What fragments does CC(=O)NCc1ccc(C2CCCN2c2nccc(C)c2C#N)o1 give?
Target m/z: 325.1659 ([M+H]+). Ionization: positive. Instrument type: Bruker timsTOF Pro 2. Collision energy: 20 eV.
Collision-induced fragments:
105.071: 2 (C8H9+); 121.065: 5 (C8H9O+); 133.066: 74 (C9H9O+); 146.072: 9 (C8H8N3+); 186.103: 100 (C11H12N3+); 192.102: 3 (C11H14NO2+); 254.129: 3 (C15H16N3O+); 266.129: 35 (C16H16N3O+); 283.155: 7 (C16H19N4O+); 325.166: 13 (C18H21N4O2+)
Collision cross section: 174.7
